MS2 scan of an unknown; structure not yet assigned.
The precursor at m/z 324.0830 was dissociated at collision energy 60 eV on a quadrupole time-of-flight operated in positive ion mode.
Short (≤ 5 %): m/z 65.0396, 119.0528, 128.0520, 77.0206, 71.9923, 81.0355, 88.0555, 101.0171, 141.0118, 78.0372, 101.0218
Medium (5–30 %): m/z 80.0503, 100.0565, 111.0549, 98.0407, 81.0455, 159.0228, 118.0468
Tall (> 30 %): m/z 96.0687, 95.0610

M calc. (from [M+H]+): 324.0830 - 1.0073 = 323.0757 Da
Formula: C11H15F2N3O4S, +1.8 ppm, RDBE 5 (one of 75 candidates at 10 ppm).
The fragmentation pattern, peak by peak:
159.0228 C5H7N2O2S+, loss of C6H9F2NO2
118.0468 C5H6F2N+, loss of C6H10N2O4S
100.0565 C5H7FN+, loss of C6H9FN2O4S
96.0687 C5H8N2+, loss of C6H8F2NO4S
Observed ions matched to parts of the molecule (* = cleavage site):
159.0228 *S(=O)(=O)c1c(C)n[nH]c1C
118.0468 *C1CCN(*)CC1(F)F
96.0687 *c1c(C)n[nH]c1C
Note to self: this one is Cc1n[nH]c(C)c1S(=O)(=O)N1CCC(C(=O)O)C(F)(F)C1, C11H15F2N3O4S.
